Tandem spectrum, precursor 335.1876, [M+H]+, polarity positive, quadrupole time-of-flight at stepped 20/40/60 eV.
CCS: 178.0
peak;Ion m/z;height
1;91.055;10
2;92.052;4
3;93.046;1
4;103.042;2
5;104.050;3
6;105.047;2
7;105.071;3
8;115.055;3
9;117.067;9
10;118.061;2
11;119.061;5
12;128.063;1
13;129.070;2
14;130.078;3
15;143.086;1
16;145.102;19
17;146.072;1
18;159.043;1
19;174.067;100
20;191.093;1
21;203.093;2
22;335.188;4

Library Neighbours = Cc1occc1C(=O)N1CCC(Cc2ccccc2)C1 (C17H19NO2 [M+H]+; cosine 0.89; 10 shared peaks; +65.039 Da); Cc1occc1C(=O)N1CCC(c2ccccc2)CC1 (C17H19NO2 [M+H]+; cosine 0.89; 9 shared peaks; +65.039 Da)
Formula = C20H22N4O
Diagnostic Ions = 91.055 = benzyl/tropylium
Smiles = c1nn(C)c(-n2cccc2)c1C(=O)NCC1(Cc2ccccc2)CC1
